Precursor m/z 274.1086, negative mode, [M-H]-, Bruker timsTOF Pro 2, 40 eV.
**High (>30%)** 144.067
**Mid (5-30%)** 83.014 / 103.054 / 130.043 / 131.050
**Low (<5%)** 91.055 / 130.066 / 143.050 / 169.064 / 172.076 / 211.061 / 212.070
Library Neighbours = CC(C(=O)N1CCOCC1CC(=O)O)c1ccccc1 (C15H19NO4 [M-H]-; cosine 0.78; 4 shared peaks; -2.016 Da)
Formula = C15H17NO4
Precursor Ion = C15H16NO4-
Fragments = 144.067 C6H10NO3-; 131.050 C9H7O-; 130.043 C9H6O-; 103.054 C8H7-; 83.014 C4H3O2-
Smiles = O=C(O)CC1COCCN1C(=O)C1Cc2ccccc21
